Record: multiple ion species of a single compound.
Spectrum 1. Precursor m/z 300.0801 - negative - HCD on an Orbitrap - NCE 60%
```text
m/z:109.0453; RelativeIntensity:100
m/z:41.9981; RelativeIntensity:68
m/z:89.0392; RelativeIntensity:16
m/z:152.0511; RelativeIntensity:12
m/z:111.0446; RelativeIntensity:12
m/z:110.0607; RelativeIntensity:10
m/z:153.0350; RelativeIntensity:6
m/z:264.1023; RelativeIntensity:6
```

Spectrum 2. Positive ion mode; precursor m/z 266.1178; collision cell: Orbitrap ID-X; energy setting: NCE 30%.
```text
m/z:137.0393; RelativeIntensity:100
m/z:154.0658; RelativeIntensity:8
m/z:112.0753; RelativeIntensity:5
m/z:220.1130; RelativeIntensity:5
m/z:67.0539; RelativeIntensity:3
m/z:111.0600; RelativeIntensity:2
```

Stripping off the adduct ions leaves 265.1107 from 300.0801 as [M+Cl]-, 265.1105 from 266.1178 as [M+H]+.
- Formula: C14H16FNO3
- What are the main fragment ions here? from the [M+H]+ precursor, 220.1130 C13H15FNO+, 154.0658 C8H9FNO+, 137.0393 C8H6FO+, 112.0753 C6H10NO+
- Resolved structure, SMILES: Cc1ccc(F)cc1C(=O)NC1CCC(C(=O)O)C1
